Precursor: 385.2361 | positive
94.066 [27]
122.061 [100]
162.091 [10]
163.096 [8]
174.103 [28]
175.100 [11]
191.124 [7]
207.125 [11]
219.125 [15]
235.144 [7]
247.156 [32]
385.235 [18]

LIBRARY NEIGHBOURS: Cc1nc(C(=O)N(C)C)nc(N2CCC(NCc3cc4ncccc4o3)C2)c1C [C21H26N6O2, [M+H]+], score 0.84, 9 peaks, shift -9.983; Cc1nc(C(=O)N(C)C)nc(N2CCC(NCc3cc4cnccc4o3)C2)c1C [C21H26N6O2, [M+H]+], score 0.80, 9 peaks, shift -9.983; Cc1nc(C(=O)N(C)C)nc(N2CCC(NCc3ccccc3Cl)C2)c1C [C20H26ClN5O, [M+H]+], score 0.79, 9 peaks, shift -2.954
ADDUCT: [M+H]+
FORMULA: C20H28N6O2
SMILES: Cc1nc(C(=O)N(C)C)nc(N2CCC(NCc3cc(C4CC4)no3)C2)c1C
INSTRUMENT: Bruker timsTOF Pro 2
COLLISION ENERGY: 40 eV
